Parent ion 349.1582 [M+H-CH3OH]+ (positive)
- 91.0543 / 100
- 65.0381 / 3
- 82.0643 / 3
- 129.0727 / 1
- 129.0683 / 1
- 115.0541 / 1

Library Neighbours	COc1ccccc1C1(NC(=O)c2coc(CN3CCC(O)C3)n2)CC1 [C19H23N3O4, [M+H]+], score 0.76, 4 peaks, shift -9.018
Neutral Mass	380.1770
Candidate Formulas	C19H28N2O4S (+0.4 ppm), C18H31F2O2PS (+5.5 ppm), C19H25FN2O5 (+6.3 ppm), C9H27ClF2N10S (-6.9 ppm), C16H29F5O2S (-9.7 ppm); 80 CHNOPSFCl formulas within 10 ppm
Formula	C19H28N2O4S
Smiles	COC1(CC(=O)NC2CCN(S(=O)(=O)Cc3ccccc3)CC2)CCC1
Instrument	Bruker timsTOF Pro 2
Collision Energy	60 eV
Ccs	180.2
